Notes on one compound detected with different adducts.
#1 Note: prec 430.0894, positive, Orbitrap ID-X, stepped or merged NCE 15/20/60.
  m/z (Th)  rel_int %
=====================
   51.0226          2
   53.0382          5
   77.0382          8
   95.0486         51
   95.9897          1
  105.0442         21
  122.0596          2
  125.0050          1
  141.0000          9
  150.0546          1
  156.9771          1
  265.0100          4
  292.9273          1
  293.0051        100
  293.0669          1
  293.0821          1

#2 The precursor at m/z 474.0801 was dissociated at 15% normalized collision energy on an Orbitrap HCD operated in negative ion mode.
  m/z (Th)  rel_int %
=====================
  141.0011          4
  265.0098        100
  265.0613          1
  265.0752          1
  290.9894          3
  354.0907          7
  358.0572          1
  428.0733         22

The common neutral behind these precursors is 429.0821 from 430.0894 as [M+H]+, 429.0819 from 474.0801 as [M+HCOO]-.
1. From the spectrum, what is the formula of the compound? C20H19N3O4S2
2. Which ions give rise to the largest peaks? from the [M+H]+ precursor, 293.0051 C12H9N2O3S2+; 265.0100 C11H9N2O2S2+; 141.0000 C6H5O2S+; 95.0486 C6H7O+; 77.0382 C6H5+
3. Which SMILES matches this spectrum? CCOc1ccc(NC(=O)CSc2ccc(S(=O)(=O)c3ccccc3)nn2)cc1
4. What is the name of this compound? 2-{[6-(BENZENESULFONYL)PYRIDAZIN-3-YL]SULFANYL}-N-(4-ETHOXYPHENYL)ACETAMIDE
